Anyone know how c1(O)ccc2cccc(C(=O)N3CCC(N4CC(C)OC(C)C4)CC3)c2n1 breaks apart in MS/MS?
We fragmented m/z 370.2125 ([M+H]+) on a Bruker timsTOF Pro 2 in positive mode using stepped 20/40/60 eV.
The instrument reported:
> 370.214 ... 0.60
> 199.181 ... 0.03
> 172.040 ... 1.00
> 144.045 ... 0.08
> 116.050 ... 0.24
> 89.039 ... 0.05
CCS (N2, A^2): 182.5
